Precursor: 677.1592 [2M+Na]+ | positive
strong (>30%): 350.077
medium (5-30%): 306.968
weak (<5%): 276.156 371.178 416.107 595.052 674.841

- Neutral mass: 327.0853
- Chemical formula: C14H15F2N3O2S
- Double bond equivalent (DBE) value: 8
- Instrument: Bruker timsTOF Pro 2
- CE: 20/40/60 eV combined
- CCS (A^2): 244.3
